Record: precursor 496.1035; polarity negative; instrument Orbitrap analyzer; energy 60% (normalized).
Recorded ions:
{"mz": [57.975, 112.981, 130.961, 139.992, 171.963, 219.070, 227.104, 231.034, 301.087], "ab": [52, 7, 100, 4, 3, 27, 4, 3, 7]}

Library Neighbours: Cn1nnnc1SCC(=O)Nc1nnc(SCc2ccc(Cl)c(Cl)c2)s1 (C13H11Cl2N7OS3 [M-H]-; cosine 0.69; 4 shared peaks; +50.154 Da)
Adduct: [M-H]-
Formula: C22H23N7OS3
Precursor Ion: C22H22N7OS3-
Smiles: CCn1c(SCC(=O)Nc2nnc(SCc3cccc(C)c3)s2)nnc1-c1ccc(N)cc1
